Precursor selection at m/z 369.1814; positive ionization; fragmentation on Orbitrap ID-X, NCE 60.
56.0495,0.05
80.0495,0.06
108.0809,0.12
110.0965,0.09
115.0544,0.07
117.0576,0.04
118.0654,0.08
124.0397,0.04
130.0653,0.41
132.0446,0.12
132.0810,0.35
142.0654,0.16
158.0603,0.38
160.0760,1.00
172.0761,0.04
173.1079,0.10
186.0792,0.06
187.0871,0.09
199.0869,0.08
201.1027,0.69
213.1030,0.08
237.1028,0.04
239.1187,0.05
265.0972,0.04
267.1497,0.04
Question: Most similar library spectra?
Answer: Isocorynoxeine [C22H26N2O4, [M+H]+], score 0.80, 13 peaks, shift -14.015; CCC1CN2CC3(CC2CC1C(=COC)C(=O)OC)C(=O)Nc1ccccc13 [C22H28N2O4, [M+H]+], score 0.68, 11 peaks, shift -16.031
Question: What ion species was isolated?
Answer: [M+H]+
Question: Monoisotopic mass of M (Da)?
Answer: 368.1736
Question: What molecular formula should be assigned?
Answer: C21H24N2O4
Question: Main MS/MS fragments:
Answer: 201.1027 C12H13N2O+, 160.0760 C10H10NO+, 158.0603 C10H8NO+, 142.0654 C10H8N+, 132.0810 C9H10N+, 132.0446 C8H6NO+, 130.0653 C9H8N+, 108.0809 C7H10N+
Question: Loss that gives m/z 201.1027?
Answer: C9H12O3
Question: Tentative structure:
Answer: COC(=O)C1=COC(C)C2CN3CCC4(C(=O)Nc5ccccc54)C3CC12
Question: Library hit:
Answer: Uncarine A
Question: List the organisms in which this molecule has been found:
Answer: Uncaria tomentosa, Mitragyna speciosa, Mitragyna parvifolia, Uncaria macrophylla and others
